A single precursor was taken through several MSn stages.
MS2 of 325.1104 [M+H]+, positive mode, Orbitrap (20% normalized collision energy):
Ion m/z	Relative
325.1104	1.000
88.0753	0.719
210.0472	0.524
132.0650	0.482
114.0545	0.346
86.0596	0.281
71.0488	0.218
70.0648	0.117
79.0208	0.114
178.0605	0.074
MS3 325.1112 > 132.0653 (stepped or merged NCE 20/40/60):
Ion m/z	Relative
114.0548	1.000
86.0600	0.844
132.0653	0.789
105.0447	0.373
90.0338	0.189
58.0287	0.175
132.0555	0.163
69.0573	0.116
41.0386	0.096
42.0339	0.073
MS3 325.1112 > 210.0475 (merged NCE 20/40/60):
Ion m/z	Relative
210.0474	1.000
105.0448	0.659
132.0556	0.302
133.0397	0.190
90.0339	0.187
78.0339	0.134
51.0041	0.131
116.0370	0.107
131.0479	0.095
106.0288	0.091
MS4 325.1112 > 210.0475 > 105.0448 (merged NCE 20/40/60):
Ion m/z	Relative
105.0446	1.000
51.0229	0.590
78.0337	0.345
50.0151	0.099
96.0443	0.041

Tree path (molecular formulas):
C14H15F2N4O3+ -(C5H9NO2)-> C9H6F2N3O+ -(C3HF2NO)-> C6H5N2+
Q: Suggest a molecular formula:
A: C14H14F2N4O3
Q: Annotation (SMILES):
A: N1(C(=O)Nc2ccc(-c3noc(C(F)F)n3)cc2)CCCCO1
